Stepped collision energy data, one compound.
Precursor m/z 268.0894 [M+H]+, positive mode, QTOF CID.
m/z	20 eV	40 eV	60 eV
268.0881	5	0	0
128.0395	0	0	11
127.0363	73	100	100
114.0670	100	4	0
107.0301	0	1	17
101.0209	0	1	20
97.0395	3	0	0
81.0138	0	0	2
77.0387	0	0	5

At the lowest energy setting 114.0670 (C4H8N3O+) is the base peak; at the highest, 127.0363 (C7H5F2+) is.
fragments	127.0363 C7H5F2+; 114.0670 C4H8N3O+
formula	C12H11F2N3O2
smiles	CC(NC(=O)Cc1c(F)cccc1F)c1ncon1
